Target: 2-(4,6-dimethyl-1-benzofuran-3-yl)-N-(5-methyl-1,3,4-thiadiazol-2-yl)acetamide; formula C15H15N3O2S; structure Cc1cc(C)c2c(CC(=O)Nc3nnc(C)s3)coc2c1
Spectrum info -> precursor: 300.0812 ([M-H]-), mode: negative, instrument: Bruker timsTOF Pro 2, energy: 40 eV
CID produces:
(72.9863,4)
(114.0138,18) (C3H4N3S-)
(157.0659,19) (C11H9O-)
(185.0601,71) (C12H9O2-)
(227.0825,100)
